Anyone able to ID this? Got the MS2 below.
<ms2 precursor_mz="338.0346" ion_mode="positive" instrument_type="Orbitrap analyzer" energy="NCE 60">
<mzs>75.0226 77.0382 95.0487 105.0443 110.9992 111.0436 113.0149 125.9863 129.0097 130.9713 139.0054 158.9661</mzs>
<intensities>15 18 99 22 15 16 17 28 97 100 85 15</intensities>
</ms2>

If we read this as [M+H]+, the neutral should be 338.0346 - 1.0073 = 337.0273 Da.
We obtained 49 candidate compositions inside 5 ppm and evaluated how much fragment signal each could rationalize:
C8H12F4N3O3PS 0.0 ppm, 100%
C8H13ClN7O2PS -1.3 ppm, 100%
C13H12N3O4PS -3.8 ppm, 100%
C14H12ClN3O3S -4.4 ppm, 100%
Coverage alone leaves C14H12ClN3O3S and C13H12N3O4PS tied. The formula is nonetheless C14H12ClN3O3S (-4.4 ppm, RDBE 10).
Going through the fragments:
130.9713 C5H4ClS+, loss of C9H9N3O3
129.0097 C6H6ClO+, loss of C8H7N3O2S
113.0149 C6H6Cl+, loss of C8H7N3O3S
110.9992 C6H4Cl+, loss of C8H9N3O3S
77.0382 C6H5+, loss of C8H8ClN3O3S; phenyl
Substructures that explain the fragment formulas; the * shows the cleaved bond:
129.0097 *Oc1ccc(Cl)cc1*
113.0149 *c1ccc(Cl)cc1*
110.9992 *c1ccc(Cl)cc1*
Assigned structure COc1ccc(Cl)cc1S(=O)(=O)n1nnc2cc(C)ccc21; molecular formula C14H12ClN3O3S.
